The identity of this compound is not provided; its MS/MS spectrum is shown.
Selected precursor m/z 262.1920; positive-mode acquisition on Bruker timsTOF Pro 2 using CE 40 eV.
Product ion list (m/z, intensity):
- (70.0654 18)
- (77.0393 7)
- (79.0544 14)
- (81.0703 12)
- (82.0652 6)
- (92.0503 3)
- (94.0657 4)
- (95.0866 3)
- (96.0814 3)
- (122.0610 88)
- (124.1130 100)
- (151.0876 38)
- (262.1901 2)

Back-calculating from [M+H]+, 262.1920 - 1.0073 yields a neutral mass of 261.1847 Da.
Candidate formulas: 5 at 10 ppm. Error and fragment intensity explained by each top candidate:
C12H24FN3O2 -2.0 ppm, 46%
C15H23N3O +2.3 ppm, 98%
C13H28NO2P -4.0 ppm, 46%
C14H28ClNO -4.7 ppm, 6%
C8H20FN9 +8.2 ppm, 52%
A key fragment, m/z 122.0610, matches C7H8NO+ derived from C15H23N3O and has no counterpart in C8H20FN9.
With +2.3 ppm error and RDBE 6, C15H23N3O fits the fragments better than the alternatives.
Product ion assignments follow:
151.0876 C8H11N2O+, loss of C7H13N
124.1130 C8H14N+, loss of C7H10N2O
122.0610 C7H8NO+, loss of C8H16N2
94.0657 C6H8N+, loss of C9H16N2O
82.0652 C5H8N+, loss of C10H16N2O
81.0703 C6H9+, loss of C9H15N3O
79.0544 C6H7+, loss of C9H17N3O
77.0393 C6H5+, loss of C9H19N3O
70.0654 C4H8N+, loss of C11H16N2O
Cleavage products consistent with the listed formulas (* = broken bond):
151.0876 *CNCc1cccc(OC)n1
124.1130 *CC1CN2CCC1CC2
122.0610 *Cc1cccc(OC)n1
82.0652 *C1CCN(*)CC1
These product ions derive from N(Cc1cccc(OC)n1)CC1CN2CCC1CC2, molecular formula C15H23N3O.
